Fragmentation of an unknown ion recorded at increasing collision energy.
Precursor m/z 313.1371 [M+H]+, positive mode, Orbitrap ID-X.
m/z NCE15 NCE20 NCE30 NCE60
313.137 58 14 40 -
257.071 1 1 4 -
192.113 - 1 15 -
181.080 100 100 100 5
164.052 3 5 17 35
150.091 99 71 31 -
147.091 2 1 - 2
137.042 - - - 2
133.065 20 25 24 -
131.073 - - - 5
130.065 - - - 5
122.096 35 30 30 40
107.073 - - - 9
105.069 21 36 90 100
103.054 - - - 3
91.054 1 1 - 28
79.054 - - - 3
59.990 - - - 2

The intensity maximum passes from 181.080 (C9H13N2S+) at low energy to 105.069 (C8H9+) at high energy.
Fragments	181.080 C9H13N2S+; 164.052 C9H10NS+; 133.065 C9H9O+; 122.096 C8H12N+; 105.069 C8H9+; 91.054 C7H7+
Formula	C18H20N2OS
Smiles	Cc1cccc(NC(S)=NC(=O)CCc2ccccc2)c1C
